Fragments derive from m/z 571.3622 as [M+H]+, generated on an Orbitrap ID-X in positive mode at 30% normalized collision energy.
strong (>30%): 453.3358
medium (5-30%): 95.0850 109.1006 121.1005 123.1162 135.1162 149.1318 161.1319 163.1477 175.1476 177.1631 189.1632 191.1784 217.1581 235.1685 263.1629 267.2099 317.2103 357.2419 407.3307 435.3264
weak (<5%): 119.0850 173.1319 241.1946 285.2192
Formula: C34H50O7
Rdbe: 10
Class: Prenol lipids / Triterpenoids
Name: carbenoxolone
Smiles: CC1(C(=O)O)CCC2(C)CCC3(C)C(=CC(=O)C4C5(C)CCC(OC(=O)CCC(=O)O)C(C)(C)C5CCC43C)C2C1
